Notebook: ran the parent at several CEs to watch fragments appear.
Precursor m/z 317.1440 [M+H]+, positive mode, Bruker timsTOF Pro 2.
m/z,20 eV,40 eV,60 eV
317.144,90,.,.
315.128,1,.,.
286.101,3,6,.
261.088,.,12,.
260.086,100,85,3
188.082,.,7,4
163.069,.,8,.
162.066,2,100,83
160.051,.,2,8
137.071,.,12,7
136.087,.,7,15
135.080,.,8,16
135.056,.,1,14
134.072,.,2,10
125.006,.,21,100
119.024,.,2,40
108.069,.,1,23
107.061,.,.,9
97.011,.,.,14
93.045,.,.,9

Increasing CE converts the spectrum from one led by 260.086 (C13H14N3OS+) to one led by 125.006 (C6H5OS+).
Q: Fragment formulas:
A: 260.086 C13H14N3OS+, 162.066 C8H8N3O+, 136.087 C7H10N3+, 134.072 C7H8N3+, 125.006 C6H5OS+, 119.024 C6H3N2O+, 108.069 C6H8N2+, 97.011 C5H5S+
Q: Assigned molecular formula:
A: C16H20N4OS
Q: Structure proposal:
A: Cc1csc(C(=O)Nc2ccc(N3CCN(C)CC3)nc2)c1
